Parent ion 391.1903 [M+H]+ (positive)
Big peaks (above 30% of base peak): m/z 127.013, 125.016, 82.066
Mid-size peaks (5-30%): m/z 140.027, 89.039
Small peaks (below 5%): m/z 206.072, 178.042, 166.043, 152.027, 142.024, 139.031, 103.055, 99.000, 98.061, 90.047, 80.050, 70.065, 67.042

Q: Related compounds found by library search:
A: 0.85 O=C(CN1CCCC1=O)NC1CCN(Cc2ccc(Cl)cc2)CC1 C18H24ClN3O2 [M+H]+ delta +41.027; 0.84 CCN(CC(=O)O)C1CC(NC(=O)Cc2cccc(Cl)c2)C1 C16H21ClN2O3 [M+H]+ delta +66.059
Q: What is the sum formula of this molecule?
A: C20H27ClN4O2
Q: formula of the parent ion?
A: C20H28ClN4O2+
Q: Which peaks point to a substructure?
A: 125.016 = chlorobenzyl
Q: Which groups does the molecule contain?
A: amide; tertiary amine; benzene ring; piperidine; pyrazole; aryl chloride
Q: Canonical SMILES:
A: c1(C)c(OCC(=O)NC2CCN(Cc3ccc(Cl)cc3)CC2)c(C)nn1C
Q: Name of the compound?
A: N-{1-[(4-chlorophenyl)methyl]piperidin-4-yl}-2-[(1,3,5-trimethyl-1H-pyrazol-4-yl)oxy]acetamide
Q: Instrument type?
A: Bruker timsTOF Pro 2
Q: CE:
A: 60 eV
Q: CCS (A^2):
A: 202.4
